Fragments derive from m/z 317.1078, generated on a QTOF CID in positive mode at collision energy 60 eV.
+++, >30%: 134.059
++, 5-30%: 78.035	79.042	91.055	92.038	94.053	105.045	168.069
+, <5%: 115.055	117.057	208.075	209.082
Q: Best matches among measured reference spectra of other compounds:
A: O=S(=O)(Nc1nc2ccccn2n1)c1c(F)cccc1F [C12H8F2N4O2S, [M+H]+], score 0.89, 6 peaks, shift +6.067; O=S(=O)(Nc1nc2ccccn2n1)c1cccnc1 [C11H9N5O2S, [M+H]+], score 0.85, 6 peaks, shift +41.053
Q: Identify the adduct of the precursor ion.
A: [M+H]+
Q: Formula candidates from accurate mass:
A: C13H21N2O3PS (-1.7 ppm), C15H16N4O2S (+3.6 ppm), C9H18F2N4O4S (-3.7 ppm); 60 CHNOPSFCl formulas within 10 ppm
Q: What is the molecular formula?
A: C15H16N4O2S
Q: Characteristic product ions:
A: 91.055 = benzyl/tropylium
Q: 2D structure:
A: CC(C)c1cccc(S(=O)(=O)Nc2nc3ccccn3n2)c1
